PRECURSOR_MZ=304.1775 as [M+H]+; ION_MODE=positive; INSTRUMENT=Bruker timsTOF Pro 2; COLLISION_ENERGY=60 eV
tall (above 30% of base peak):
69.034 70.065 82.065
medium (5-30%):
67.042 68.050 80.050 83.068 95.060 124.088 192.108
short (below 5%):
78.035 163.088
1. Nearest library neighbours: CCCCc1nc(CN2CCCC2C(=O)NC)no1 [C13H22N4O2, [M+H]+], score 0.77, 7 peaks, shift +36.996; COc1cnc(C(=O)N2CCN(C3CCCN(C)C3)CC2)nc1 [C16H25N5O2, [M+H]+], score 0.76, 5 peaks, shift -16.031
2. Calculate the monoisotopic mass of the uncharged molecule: 303.1695
3. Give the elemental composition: C15H21N5O2
4. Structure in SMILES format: CC(C)c1nnc(CN2CCCC2c2noc(C3CC3)n2)o1
5. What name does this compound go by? 5-cyclopropyl-3-(1-{[5-(propan-2-yl)-1,3,4-oxadiazol-2-yl]methyl}pyrrolidin-2-yl)-1,2,4-oxadiazole
